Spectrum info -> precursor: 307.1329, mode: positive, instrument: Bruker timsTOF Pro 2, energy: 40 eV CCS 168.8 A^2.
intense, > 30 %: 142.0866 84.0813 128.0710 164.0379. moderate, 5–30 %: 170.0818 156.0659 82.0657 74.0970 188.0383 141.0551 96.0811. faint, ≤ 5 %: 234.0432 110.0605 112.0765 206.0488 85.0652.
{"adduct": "[M+H]+", "neutral_mass": "306.1249", "precursor_ion": "C12H23N2O5S+", "fragments": "142.0866 C7H12NO2+; 128.0710 C6H10NO2+; 84.0813 C5H10N+", "formula": "C12H22N2O5S", "rdbe": "3", "groups": "carboxylic acid, amide, sulfonamide, pyrrolidine", "smiles": "O=C(O)C1(C)CCN(C(=O)CS(=O)(=O)N(CC)CC)C1"}
